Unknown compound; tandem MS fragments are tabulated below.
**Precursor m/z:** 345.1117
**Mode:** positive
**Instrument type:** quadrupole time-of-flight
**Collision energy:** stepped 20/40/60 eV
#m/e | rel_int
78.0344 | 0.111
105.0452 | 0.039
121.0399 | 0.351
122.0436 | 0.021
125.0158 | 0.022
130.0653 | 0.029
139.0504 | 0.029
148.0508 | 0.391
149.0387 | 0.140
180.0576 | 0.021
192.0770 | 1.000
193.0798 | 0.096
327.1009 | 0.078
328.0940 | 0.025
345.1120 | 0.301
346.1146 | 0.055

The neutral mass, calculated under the [M+H]+ assumption, is 345.1117 - 1.0073 = 344.1044 Da.
Mass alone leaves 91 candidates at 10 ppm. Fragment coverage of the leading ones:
C17H17ClN4O2 +1.2 ppm, 96%
C16H17N4O3P +1.7 ppm, 97%
C15H13FN6O3 +3.2 ppm, 93%
C15H16N6O2S -3.3 ppm, 96%
Coverage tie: C17H17ClN4O2 and C16H17N4O3P. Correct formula C17H17ClN4O2, mass error +1.2 ppm, RDBE 11.
Product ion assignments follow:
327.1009 C17H16ClN4O+, loss of water (H2O)
192.0770 C9H10N3O2+, loss of C8H8ClN
148.0508 C7H6N3O+, loss of C10H12ClNO
121.0399 C6H5N2O+, loss of C11H13ClN2O
78.0344 C5H4N+, loss of C12H14ClN3O2
Pieces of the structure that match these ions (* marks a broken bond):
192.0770 *CCN(*)C(=O)c1ccc(C(N)=O)cn1
121.0399 *c1ccc(C(N)=O)cn1
78.0344 *c1ccc(*)nc1
Confirmed: NC(=O)c1ccc(C(=O)N2CCNCC2c2ccccc2Cl)nc1 (C17H17ClN4O2).
